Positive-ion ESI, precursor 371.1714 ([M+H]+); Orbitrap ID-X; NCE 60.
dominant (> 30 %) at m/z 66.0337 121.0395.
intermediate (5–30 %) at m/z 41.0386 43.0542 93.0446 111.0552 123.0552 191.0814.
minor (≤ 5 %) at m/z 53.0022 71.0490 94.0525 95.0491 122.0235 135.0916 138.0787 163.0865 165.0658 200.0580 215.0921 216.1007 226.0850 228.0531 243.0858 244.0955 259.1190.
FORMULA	C19H22N4O4
SMILES	C(C)(=O)Nc1ccc(OC)c(NC(=O)c2ccnc(NC(=O)C(C)C)c2)c1
